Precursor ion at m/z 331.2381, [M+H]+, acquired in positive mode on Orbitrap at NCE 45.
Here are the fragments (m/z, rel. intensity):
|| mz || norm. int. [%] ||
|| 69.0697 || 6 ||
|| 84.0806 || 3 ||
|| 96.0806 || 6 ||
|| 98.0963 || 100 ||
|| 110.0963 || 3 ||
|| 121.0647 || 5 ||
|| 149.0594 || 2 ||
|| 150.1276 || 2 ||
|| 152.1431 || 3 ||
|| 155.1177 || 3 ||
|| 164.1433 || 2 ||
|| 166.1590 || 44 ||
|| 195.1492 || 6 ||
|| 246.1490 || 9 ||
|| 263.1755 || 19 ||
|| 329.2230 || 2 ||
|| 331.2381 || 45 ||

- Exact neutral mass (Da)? 330.2307
- Calculated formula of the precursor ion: C20H31N2O2+
- Which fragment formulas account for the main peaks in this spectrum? 263.1755 C15H23N2O2+; 246.1490 C15H20NO2+; 195.1492 C11H19N2O+; 166.1590 C11H20N+; 121.0647 C8H9O+; 98.0963 C6H12N+; 96.0806 C6H10N+; 69.0697 C5H9+
- Give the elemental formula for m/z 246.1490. C15H20NO2+
- For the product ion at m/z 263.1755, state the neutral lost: C5H8
- Marker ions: 84.0806 = tetrahydropyridinium (piperidine type)
- Formula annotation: C20H30N2O2
- Degree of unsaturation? 7
- Functional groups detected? amide; tertiary amine; benzene ring; piperidine
- Structural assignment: Cc1cccc(OCC(=O)NCC2CCN(C3CCCC3)CC2)c1
